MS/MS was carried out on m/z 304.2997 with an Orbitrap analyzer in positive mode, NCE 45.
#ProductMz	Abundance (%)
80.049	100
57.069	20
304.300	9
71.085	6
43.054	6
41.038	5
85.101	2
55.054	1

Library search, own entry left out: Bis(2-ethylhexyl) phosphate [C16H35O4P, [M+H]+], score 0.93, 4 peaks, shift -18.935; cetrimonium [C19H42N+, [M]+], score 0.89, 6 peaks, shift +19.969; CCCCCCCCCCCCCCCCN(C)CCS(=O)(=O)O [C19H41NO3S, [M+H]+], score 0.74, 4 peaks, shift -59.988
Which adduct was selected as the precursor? [M]+
Top-ranked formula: C21H38N+
What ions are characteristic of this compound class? 57.069 = butyl cation
SMILES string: c1ccc[n+](CCCCCCCCCCCCCCCC)c1
Structure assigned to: Cetylpyridinium
